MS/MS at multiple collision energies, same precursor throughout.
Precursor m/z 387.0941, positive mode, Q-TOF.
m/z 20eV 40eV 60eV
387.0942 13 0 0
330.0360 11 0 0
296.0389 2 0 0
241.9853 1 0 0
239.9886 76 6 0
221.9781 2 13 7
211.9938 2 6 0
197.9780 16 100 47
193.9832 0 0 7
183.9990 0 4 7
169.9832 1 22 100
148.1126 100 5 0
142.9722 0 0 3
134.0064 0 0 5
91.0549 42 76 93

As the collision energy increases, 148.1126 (C10H14N+) gives way to 169.9832 (C7H5ClNS+) as the dominant ion.
ADDUCT: [M+H]+
FRAGMENTS: 330.0360 C17H13ClNO2S+, 239.9886 C10H7ClNO2S+, 221.9781 C10H5ClNOS+, 197.9780 C8H5ClNOS+, 169.9832 C7H5ClNS+, 148.1126 C10H14N+, 91.0549 C7H7+
FORMULA: C20H19ClN2O2S
SMILES: O=C1Nc2cc(Cl)ccc2SC1CC(=O)N(Cc1ccccc1)C1CC1
